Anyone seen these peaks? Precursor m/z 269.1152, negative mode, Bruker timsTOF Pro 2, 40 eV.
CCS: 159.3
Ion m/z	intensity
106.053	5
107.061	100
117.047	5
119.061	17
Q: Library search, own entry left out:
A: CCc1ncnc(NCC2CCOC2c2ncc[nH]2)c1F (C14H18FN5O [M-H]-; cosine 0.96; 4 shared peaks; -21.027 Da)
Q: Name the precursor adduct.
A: [M-H]-
Q: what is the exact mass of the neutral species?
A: 270.1229
Q: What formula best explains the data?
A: C13H14N6O
Q: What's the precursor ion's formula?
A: C13H13N6O-
Q: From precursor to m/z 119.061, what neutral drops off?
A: C6H6N4O
Q: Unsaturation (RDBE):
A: 10
Q: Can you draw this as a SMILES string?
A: n1cc[nH]c1C1OCCC1CNc1nccnc1C#N
Q: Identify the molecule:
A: 3-({[(2R,3S)-2-(1H-imidazol-2-yl)oxolan-3-yl]methyl}amino)pyrazine-2-carbonitrile
